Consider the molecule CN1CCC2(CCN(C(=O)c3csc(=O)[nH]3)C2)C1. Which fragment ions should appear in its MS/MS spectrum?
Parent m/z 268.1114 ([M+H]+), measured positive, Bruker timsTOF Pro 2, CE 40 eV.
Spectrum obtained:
141.139:100 = C8H17N2+
127.980:72 = C4H2NO2S+
124.113:49 = C8H14N+
96.081:17 = C6H10N+
98.096:16 = C6H12N+
110.096:10 = C7H12N+
81.070:8 = C6H9+
94.066:6 = C6H8N+
Ion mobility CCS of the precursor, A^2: 191.1
